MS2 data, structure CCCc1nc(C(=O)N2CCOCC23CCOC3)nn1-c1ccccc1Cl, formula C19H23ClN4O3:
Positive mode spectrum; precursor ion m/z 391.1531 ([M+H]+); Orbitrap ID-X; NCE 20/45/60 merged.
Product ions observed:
strong (>30%): 83.0488 266.0690 151.0056 391.1528
medium (5-30%): 55.0541 149.0230 247.0745 126.0909 291.1010 139.0056 309.1113 179.0006 122.9996 98.9995 98.0597 167.0334
